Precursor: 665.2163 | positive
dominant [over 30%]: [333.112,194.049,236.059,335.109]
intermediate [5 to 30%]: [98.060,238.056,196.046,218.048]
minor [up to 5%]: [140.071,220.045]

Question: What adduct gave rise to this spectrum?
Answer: [2M+H]+
Question: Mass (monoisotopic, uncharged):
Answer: 332.1040
Question: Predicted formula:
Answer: C16H17ClN4O2
Question: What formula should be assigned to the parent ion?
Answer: C32H35Cl2N8O4+
Question: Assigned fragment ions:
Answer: 236.059 C11H11ClN3O+, 218.048 C11H9ClN3+, 194.049 C9H9ClN3+, 140.071 C7H10NO2+, 98.060 C5H8NO+
Question: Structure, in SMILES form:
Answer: O=C(CC1CCCC(=O)N1)Nc1ccn(-c2ccc(Cl)cc2)n1
Question: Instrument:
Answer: Bruker timsTOF Pro 2
Question: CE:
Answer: stepped 20/40/60 eV
Question: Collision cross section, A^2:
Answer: 250.0
